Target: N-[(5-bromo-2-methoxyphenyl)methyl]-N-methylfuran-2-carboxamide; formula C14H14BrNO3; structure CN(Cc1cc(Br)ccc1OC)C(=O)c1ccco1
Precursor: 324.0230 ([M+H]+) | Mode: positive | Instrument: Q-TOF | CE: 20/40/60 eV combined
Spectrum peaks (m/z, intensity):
strong (>30%): 89.039 [C7H5+] 90.047 [C7H6+] 168.965 [C7H6Br+] 198.976 [C8H8BrO+]
medium (5-30%): 92.062 [C7H8+] 95.013 [C5H3O2+] 138.056 [C7H8NO2+]
